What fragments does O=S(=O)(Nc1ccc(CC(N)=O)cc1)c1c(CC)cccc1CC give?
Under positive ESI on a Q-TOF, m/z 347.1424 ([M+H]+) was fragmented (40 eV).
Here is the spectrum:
strong (>30%): 106.065
medium (5-30%): 105.070 133.101 79.054
weak (<5%): 77.038 122.060 105.057 121.076 91.054 150.079 163.058 133.052
Ion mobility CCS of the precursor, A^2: 192.8
